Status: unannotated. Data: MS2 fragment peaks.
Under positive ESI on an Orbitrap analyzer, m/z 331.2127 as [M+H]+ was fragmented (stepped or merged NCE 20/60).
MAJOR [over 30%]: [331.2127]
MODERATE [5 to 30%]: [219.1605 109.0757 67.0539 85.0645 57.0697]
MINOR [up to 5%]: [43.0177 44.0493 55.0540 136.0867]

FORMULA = C18H26N4O2
SMILES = Cc1ncnc(N2CC3CN(C(=O)C4CCOCC4)CC3C2)c1C
